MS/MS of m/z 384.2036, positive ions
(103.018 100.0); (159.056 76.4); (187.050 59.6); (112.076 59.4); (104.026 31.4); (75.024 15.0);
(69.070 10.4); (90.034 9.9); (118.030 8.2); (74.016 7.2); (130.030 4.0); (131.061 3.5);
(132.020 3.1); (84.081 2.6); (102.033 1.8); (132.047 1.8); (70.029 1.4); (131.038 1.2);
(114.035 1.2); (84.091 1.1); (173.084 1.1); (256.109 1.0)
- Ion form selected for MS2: [M+H]+
- Formula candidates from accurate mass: C19H33Cl2F2N (+1.3 ppm), C20H25N5O3 (+1.5 ppm), C18H22FN9 (-4.9 ppm); 53 CHNOPSFCl formulas within 10 ppm
- Empirical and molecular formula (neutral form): C20H25N5O3
- What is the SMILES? Cc1noc(-c2ccc(C(=O)N3CCN(C(=O)N4CCCCC4)CC3)cc2)n1
- Instrument: Bruker timsTOF Pro 2
- Which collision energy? 60 eV
- Collision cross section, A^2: 193.8
